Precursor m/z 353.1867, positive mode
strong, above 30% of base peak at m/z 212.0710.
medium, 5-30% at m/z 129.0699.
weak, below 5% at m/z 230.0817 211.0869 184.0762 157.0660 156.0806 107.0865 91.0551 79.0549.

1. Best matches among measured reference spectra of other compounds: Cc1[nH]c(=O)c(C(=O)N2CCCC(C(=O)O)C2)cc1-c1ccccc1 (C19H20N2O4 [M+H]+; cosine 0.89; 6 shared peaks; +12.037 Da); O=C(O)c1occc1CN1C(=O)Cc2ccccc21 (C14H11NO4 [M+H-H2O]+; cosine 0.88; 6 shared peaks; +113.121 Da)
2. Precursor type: [M+H]+
3. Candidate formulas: C14H30ClN4O2P (-0.2 ppm), C12H26FN6O3P (+1.8 ppm), C21H24N2O3 (+2.1 ppm), C11H25FN8O2S (-3.1 ppm), C12H29N6O2PS (-4.6 ppm); 47 CHNOPSFCl formulas within 10 ppm
4. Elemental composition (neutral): C21H24N2O3
5. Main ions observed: 230.0817 C13H12NO3+, 212.0710 C13H10NO2+, 79.0549 C6H7+
6. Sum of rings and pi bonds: 11
7. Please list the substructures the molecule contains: amide, benzene ring, pyridine
8. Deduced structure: C12CCC(CC1CCNC(=O)c1cc(-c3ccccc3)c(C)[nH]c1=O)O2
9. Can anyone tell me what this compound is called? 6-methyl-N-(2-{7-oxabicyclo[2.2.1]heptan-2-yl}ethyl)-2-oxo-5-phenyl-1,2-dihydropyridine-3-carboxamide
10. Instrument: Bruker timsTOF Pro 2
11. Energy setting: 40 eV
12. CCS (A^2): 184.2
